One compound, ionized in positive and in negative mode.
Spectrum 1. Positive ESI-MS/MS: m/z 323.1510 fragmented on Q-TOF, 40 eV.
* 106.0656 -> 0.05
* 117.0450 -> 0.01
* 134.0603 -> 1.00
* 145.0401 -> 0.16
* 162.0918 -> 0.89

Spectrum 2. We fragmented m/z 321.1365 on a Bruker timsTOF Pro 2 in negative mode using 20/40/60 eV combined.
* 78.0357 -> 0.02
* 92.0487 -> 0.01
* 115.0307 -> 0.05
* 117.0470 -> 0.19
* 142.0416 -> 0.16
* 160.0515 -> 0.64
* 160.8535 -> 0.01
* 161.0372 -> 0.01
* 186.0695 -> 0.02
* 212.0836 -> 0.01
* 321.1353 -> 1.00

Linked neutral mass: 322.1437 from 323.1510 as [M+H]+; 322.1438 from 321.1365 as [M-H]-
Formula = C18H18N4O2
Fragments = from the [M+H]+ precursor, 162.0918 C10H12NO+; 145.0401 C8H5N2O+; 134.0603 C8H8NO+; 106.0656 C7H8N+
Smiles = O=C(NC1CCCOC1c1ccncc1)c1cccc2cn[nH]c12
